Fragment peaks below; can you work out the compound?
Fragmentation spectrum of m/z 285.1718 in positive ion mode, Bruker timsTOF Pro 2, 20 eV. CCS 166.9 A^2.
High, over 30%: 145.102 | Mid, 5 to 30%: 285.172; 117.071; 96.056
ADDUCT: [M+H]+
FORMULA: C16H20N4O
GROUPS: amide, benzene ring
SMILES: Cc1ccccc1C1(C(=O)NC(C)c2nc[nH]n2)CCC1
